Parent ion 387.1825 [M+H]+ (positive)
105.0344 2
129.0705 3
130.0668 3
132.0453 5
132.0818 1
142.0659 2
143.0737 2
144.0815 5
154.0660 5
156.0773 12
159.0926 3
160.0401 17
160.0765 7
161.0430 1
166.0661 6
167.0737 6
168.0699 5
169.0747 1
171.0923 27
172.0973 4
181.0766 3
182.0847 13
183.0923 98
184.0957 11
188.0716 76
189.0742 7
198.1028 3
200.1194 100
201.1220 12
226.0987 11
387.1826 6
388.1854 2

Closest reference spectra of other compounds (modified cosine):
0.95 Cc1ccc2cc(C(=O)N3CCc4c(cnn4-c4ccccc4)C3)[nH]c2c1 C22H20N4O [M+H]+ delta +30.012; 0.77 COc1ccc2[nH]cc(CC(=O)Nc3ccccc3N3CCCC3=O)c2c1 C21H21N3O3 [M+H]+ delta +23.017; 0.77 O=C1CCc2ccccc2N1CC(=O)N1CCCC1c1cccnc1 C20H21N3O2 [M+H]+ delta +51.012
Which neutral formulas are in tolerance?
C23H22N4O2 (+2.5 ppm), C17H29F3O4S (+3.5 ppm), C16H29ClF2N2O4 (-8.2 ppm), C17H27FN4O3S (-9.2 ppm), C15H30O11 (-9.3 ppm); 94 CHNOPSFCl formulas within 10 ppm
What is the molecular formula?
C23H22N4O2
PRECURSOR_FORMULA:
C23H23N4O2+
Main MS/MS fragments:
200.1194 C12H14N3+; 188.0716 C11H10NO2+; 183.0923 C12H11N2+
How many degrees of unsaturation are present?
15
SMILES:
CCOc1ccc2cc(C(=O)N3CCc4c(cnn4-c4ccccc4)C3)[nH]c2c1
MS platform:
Bruker timsTOF Pro 2
Collision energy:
40 eV
CCS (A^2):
207.4
